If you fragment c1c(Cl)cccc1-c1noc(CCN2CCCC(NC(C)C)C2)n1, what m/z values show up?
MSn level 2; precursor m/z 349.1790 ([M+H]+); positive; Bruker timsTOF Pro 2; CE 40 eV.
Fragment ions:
  Peak m/z  Rel. Int.        ion
--------------------------------
   84.0810          7    C5H10N+
   94.0658          3     C6H8N+
   96.0812        100    C6H10N+
   98.0970         21    C6H12N+
  111.0001          3    C6H4Cl+
  155.1546          3   C9H19N2+
  165.0222         34  C8H6ClN2+
  179.0012         33 C8H4ClN2O+
  207.0325          6 C10H8ClN2O+
  248.0956          6 C13H15ClN3+
  290.1061         26 C15H17ClN3O+
Collision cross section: 179.3
